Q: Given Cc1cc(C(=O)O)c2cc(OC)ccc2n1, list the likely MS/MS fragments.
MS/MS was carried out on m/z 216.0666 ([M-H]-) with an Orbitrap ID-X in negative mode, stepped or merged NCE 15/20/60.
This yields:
above 30% of base peak: 172.076
5-30%: 142.066, 157.053, 216.066
below 5%: 142.030
